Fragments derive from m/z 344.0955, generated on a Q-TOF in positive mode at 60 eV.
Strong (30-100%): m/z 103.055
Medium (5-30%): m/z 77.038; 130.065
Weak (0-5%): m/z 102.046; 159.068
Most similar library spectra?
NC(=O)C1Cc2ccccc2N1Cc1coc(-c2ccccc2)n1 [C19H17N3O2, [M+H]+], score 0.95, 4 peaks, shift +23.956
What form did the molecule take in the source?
[M+H]+
Formula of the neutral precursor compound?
C18H17NO4S
Peak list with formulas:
130.065 C9H8N+; 103.055 C8H7+; 77.038 C6H5+
What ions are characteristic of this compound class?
77.038 = phenyl
Functional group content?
sulfone; benzene ring
Canonical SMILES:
O=S(=O)(CCOc1ccccc1)Cc1coc(-c2ccccc2)n1
